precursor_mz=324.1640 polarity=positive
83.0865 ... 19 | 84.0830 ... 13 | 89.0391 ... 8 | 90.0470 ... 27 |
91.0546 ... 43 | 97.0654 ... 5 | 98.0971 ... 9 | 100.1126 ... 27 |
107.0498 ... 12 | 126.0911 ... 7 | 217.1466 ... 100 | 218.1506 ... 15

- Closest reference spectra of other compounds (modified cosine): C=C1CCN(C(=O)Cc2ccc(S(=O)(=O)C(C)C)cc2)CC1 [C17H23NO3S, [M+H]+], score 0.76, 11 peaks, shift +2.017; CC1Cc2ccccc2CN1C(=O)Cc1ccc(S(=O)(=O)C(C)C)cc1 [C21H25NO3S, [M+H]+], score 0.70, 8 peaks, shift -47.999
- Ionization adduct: [M+H]+
- Monoisotopic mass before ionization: 323.1555
- Which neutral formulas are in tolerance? C10H25N7OS2 (+1.6 ppm), C17H25NO3S (+3.7 ppm), C15H27F2NS2 (+4.4 ppm); 25 CHNOPSFCl formulas within 10 ppm
- State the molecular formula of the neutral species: C17H25NO3S
- State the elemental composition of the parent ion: C17H26NO3S+
- Which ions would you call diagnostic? 91.0546 = benzyl/tropylium
- What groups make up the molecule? amide, sulfone, benzene ring, pyrrolidine
- Output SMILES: CC(C)S(=O)(=O)c1ccc(CC(=O)N2CCC(C)(C)C2)cc1
- Which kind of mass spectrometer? Bruker timsTOF Pro 2
- Collision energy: 60 eV
- Collision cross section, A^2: 185.4
